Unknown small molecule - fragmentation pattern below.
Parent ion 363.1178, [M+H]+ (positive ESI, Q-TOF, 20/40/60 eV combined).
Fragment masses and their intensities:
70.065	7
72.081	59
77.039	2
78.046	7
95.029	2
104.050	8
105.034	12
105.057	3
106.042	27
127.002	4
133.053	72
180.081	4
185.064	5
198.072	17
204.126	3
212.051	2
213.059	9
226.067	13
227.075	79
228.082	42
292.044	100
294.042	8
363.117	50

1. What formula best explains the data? C18H19FN2O3S
2. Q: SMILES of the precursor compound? Cc1cccc(NS(=O)(=O)c2ccccc2F)c1C(=O)N1CCCC1
